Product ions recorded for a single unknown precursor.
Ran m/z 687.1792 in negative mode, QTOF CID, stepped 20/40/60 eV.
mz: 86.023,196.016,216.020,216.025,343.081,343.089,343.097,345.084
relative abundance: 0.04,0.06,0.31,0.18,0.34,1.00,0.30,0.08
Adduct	[2M-H]-
Fragments	86.023 C3H4NO2-
Formula	C15H18ClFN2O4
Rdbe	7
Groups	carboxylic acid, amide, tertiary amine, benzene ring, morpholine, aryl fluoride, aryl chloride
Name	2-({[4-(4-chloro-2-fluorobenzoyl)morpholin-2-yl]methyl}(methyl)amino)acetic acid
Smiles	CN(CC(=O)O)CC1CN(C(=O)c2ccc(Cl)cc2F)CCO1
